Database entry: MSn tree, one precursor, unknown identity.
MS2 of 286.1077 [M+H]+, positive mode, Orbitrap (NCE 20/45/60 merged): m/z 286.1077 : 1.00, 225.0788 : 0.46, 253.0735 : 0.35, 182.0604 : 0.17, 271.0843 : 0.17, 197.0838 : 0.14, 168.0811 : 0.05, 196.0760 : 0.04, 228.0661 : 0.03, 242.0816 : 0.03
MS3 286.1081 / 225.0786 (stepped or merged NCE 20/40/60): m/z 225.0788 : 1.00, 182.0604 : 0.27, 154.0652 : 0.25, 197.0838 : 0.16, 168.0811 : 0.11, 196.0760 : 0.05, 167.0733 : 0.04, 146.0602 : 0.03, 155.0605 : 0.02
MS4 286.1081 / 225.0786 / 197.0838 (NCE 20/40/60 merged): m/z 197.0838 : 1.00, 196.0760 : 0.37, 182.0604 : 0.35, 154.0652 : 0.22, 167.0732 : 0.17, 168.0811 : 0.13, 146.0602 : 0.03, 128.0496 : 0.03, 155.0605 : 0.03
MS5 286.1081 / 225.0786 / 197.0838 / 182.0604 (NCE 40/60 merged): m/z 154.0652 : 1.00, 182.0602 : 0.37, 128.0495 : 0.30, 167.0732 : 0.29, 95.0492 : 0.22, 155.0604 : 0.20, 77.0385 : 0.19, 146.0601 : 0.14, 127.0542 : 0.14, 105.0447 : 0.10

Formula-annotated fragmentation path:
C16H16NO4+, minus C2H5O2 gives C14H11NO2+, minus CO gives C13H11NO+, minus CH3 gives C12H8NO+
Q: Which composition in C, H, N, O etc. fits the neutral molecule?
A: C16H15NO4
Q: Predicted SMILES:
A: COc1cc2c(c(OC)c1O)c(=O)c1ccccc1n2C
